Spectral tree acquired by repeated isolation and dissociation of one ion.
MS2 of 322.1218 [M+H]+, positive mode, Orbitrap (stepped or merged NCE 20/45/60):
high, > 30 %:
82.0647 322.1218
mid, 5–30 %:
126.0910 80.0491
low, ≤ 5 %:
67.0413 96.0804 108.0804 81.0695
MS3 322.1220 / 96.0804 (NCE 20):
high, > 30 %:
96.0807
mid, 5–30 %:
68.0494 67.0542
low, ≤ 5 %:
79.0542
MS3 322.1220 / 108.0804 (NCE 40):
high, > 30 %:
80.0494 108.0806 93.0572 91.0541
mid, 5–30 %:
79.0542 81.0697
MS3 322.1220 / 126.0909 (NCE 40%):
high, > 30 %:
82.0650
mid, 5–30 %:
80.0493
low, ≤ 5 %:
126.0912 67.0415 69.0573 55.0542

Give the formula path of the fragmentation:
C15H20N3O3S+, minus C9H10N2O3S gives C6H10N+
1. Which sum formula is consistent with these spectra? C15H19N3O3S
2. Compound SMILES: CS(=O)(=O)c1ccc(-c2noc(CCC3CCNC3)n2)cc1
